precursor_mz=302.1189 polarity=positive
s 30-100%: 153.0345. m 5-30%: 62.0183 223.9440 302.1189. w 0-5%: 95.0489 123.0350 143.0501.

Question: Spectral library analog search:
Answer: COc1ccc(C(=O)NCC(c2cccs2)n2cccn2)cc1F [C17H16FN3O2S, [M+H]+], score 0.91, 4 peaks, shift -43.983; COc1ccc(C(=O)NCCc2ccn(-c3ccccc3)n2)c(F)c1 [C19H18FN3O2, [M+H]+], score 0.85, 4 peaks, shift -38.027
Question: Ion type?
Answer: [M+H-H2O]+
Question: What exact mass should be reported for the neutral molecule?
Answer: 319.1220
Question: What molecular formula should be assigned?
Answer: C17H18FNO4
Question: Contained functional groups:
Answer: amide; alcohol; methoxy; benzene ring; furan; aryl fluoride
Question: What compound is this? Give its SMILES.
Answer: o1ccc2c1CCCC2(O)CNC(=O)c1ccc(OC)c(F)c1
Question: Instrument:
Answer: Orbitrap ID-X
Question: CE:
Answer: NCE 20/30/60 merged
